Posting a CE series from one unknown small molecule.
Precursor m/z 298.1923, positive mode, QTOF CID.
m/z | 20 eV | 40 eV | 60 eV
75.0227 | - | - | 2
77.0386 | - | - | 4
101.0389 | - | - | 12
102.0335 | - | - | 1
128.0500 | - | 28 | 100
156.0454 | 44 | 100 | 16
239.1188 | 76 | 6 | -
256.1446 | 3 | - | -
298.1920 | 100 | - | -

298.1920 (C18H24N3O+) is most intense at low collision energy but is overtaken by 128.0500 (C9H6N+) at high collision energy.
Question: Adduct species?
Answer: [M+H]+
Question: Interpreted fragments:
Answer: 239.1188 C15H15N2O+; 156.0454 C10H6NO+; 128.0500 C9H6N+
Question: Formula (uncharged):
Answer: C18H23N3O
Question: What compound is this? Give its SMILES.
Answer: CC(C)NC1CCCN(C(=O)c2ccc3cccnc3c2)C1
Question: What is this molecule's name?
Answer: N-(propan-2-yl)-1-(quinoline-7-carbonyl)piperidin-3-amine
